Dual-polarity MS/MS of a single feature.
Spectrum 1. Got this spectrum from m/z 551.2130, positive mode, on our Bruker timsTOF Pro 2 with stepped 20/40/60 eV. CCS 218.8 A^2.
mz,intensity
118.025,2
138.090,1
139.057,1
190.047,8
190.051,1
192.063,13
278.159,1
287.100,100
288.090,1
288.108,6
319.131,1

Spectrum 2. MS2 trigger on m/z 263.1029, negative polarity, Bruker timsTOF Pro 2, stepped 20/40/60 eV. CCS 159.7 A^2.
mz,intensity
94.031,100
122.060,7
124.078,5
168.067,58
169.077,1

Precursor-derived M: 264.1119 from 551.2130 as [2M+Na]+; 264.1102 from 263.1029 as [M-H]-.
- Give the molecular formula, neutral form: C13H16N2O4
- Interpreted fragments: from the [M-H]- precursor, 168.067 C8H10NO3-, 124.078 C7H10NO-, 122.060 C7H8NO-, 94.031 C5H4NO-
- Which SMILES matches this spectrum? O=C(O)C1CCCN1C(=O)CCn1ccccc1=O
- Exam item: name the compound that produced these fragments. 1-[3-(2-oxo-1,2-dihydropyridin-1-yl)propanoyl]pyrrolidine-2-carboxylic acid
